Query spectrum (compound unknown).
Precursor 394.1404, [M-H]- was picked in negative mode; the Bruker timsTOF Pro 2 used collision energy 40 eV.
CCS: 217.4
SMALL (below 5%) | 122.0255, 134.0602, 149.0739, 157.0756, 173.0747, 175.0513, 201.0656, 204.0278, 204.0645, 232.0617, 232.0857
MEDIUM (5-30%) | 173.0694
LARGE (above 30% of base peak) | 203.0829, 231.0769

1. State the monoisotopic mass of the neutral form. 395.1481
2. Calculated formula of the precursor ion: C21H20N3O5-
3. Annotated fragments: 231.0769 C12H11N2O3-, 203.0829 C11H11N2O2-, 201.0656 C11H9N2O2-
4. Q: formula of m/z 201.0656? C11H9N2O2-
5. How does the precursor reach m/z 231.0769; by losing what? C9H9NO2
6. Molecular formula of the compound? C21H21N3O5
7. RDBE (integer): 13
8. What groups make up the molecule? amide; lactam; benzene ring; pyridine
9. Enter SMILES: O=C(Nc1cnc2c(c1)COCC2)C1CC(=O)N(c2ccc3c(c2)OCCO3)C1
